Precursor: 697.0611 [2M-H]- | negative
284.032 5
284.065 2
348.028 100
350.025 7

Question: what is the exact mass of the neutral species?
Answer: 349.0344
Question: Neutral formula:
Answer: C12H10F3N3O4S
Question: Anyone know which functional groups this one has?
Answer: carboxylic acid; sulfonamide; benzene ring; pyrazole; trifluoromethyl
Question: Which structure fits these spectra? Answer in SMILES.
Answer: O=C(O)c1ccc(S(=O)(=O)Nc2cnn(CC(F)(F)F)c2)cc1
Question: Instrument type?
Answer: Bruker timsTOF Pro 2
Question: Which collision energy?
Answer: 20/40/60 eV combined
Question: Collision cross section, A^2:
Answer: 231.9
